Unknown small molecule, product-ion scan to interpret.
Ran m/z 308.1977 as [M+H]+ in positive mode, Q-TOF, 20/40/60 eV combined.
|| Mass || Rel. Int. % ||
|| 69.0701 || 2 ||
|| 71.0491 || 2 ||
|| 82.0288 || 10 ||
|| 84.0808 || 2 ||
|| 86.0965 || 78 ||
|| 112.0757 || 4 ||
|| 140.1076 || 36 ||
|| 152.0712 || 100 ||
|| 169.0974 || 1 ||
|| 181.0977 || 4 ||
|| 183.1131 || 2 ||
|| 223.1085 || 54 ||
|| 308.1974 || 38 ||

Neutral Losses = C5H11N (piperidine) to 223.1085
Formula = C16H25N3O3
Rdbe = 6
Smiles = Cc1noc(C(C)C)c1C(=O)NCCC(=O)N1CCCCC1
Name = 3-methyl-N-[3-oxo-3-(piperidin-1-yl)propyl]-5-(propan-2-yl)-1,2-oxazole-4-carboxamide
